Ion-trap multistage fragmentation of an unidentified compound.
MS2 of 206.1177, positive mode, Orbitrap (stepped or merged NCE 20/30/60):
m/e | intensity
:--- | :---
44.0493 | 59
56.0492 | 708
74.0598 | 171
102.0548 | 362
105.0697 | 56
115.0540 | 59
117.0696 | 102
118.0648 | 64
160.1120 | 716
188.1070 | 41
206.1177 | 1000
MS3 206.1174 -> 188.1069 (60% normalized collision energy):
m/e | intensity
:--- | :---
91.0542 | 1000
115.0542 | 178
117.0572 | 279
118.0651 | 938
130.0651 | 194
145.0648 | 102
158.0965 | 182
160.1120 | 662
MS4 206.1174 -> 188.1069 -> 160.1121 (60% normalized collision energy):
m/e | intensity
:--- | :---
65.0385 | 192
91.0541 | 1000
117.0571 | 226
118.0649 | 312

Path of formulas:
C12H16NO2+ -(H2O)-> C12H14NO+ -(CO)-> C11H14N+
1. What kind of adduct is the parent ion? [M+H]+
2. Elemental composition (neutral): C12H15NO2
3. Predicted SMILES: CC(C(=O)O)N1CCc2ccccc2C1
